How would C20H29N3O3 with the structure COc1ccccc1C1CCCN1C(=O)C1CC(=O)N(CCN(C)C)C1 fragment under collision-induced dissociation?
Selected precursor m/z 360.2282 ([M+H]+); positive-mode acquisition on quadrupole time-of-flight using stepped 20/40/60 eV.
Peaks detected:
72.0811:2[C4H10N+] 82.0653:11[C5H8N+] 91.0544:5[C7H7+] 110.0603:55[C6H8NO+] 121.0651:6[C8H9O+] 146.0727:3 161.0964:11[C11H13O+] 190.1229:2[C12H16NO+] 315.1709:53[C18H23N2O3+] 360.2288:100[C20H30N3O3+]
CCS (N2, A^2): 187.6
